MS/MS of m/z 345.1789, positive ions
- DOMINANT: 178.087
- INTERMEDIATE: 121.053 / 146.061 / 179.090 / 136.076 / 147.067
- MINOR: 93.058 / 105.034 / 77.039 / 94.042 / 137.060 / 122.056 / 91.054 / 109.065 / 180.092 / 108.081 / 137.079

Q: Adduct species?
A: [M+H]+
Q: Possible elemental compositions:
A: C17H23F3N2O2 (+1.3 ppm), C15H28N4OS2 (+3.4 ppm), C12H26F2N4O3S (+6.6 ppm), C13H28O10 (+9.8 ppm); 51 CHNOPSFCl formulas within 10 ppm
Q: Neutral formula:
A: C17H23F3N2O2
Q: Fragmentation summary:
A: 178.087 C10H12NO2+, 121.053 C7H7NO+, 93.058 C6H7N+
Q: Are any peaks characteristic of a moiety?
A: 77.039 = phenyl
Q: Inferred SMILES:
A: COc1ccc(CNC2CCCC(C(F)(F)F)C2)cc1NC(C)=O
Q: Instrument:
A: Bruker timsTOF Pro 2
Q: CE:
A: stepped 20/40/60 eV
Q: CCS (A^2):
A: 182.1
